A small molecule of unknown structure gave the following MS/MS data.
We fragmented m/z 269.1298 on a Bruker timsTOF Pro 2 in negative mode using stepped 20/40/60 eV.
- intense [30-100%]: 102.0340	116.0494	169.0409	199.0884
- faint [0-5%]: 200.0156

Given [M-H]-, one obtains M = 269.1298 + 1.0073 = 270.1371 Da.
Formula: C16H18N2O2, +0.9 ppm, RDBE 9 (one of 21 candidates at 10 ppm).
Formulas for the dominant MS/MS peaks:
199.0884 C12H11N2O-, loss of C4H6O
169.0409 C10H5N2O-, loss of C6H12O
116.0494 C8H6N-, loss of C8H11NO2
102.0340 C7H4N-, loss of C9H13NO2
Parts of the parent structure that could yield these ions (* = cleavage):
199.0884 *CC(=O)NC1(c2cccc(C#N)c2)CC1
102.0340 *c1cccc(C#N)c1
The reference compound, N#Cc1cccc(C2(NC(=O)CC3(O)CCC3)CC2)c1, has the formula C16H18N2O2.
